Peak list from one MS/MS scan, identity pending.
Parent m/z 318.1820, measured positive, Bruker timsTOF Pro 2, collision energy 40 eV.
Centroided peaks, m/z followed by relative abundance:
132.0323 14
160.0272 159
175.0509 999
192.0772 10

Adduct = [M+H]+
Precursor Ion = C17H24N3O3+
Formula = C17H23N3O3
Groups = amide; methoxy; pyridine; pyrazole
Smiles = COc1cccn2ncc(C(=O)NC(C)(C)C3CCCCO3)c12
